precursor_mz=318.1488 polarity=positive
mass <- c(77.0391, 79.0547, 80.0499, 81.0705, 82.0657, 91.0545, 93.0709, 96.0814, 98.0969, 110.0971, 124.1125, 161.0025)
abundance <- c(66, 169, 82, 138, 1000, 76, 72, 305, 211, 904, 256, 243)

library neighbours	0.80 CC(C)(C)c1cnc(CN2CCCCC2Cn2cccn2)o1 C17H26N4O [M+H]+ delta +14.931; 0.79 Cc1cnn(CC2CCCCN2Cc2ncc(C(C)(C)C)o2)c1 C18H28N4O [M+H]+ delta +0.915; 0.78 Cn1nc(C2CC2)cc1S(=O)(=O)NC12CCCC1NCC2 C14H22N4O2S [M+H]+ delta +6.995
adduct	[M+H]+
formula	C13H23N3O4S
fragments	110.0971 C7H12N+; 96.0814 C6H10N+; 82.0657 C5H8N+
rdbe	4
groups	methoxy; sulfonamide
smiles	COCCC1CCCCN(S(=O)(=O)c2c(N)noc2C)C1
instrument	Bruker timsTOF Pro 2
collision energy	60 eV
ccs	164.5
